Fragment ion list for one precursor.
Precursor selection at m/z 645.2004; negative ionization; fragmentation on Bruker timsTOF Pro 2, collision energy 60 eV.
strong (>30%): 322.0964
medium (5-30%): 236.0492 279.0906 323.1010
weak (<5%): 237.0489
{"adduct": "[2M-H]-", "formula": "C15H18ClN3O3", "name": "1-[1-(5-chloro-2-hydroxybenzoyl)piperidin-4-yl]imidazolidin-2-one", "smiles": "O=C(c1cc(Cl)ccc1O)N1CCC(N2CCNC2=O)CC1"}
